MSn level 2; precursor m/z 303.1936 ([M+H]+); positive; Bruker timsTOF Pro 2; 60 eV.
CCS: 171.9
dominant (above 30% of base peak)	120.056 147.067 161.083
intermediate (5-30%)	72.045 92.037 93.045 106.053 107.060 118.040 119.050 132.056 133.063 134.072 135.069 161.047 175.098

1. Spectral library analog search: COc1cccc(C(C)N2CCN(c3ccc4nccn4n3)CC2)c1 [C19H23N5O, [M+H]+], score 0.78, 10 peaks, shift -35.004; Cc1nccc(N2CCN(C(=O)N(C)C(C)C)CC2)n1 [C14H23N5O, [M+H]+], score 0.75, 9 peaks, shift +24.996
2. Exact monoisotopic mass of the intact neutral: 302.1855
3. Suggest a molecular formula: C15H22N6O
4. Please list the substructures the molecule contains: urea, piperazine, imidazole
5. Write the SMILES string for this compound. CCN(CC)C(=O)N1CCN(c2ccc3nccn3n2)CC1
6. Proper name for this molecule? N,N-diethyl-4-{imidazo[1,2-b]pyridazin-6-yl}piperazine-1-carboxamide
